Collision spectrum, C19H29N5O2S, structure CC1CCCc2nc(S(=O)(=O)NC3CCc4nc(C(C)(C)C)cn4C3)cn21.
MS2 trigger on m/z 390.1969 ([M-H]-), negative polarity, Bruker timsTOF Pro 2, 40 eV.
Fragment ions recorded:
- s, > 30 %: 214.0658 [C8H12N3O2S-],390.1965 [C19H28N5O2S-]
- m, 5–30 %: 135.0929 [C8H11N2-],190.1345 [C11H16N3-],199.0549 [C8H11N2O2S-]
- w, ≤ 5 %: 77.9680,150.1026,254.0978
Ion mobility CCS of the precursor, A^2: 209.4
